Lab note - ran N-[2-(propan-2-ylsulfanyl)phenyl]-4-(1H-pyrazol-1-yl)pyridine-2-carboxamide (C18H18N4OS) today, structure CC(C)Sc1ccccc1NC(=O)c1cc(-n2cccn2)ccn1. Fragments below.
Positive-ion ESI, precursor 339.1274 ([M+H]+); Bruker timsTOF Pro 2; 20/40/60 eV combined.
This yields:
76.019 11 C5H2N+
117.046 6
144.057 89 C8H6N3+
162.067 5
172.052 7 C9H6N3O+
184.023 2
211.034 4 C12H7N2S+
212.041 8 C12H8N2S+
251.063 5 C15H11N2S+
252.061 6
279.071 100 C15H11N4S+
297.082 19 C15H13N4OS+
321.119 2 C18H17N4S+
339.128 60 C18H19N4OS+
Ion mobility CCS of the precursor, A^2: 179.0
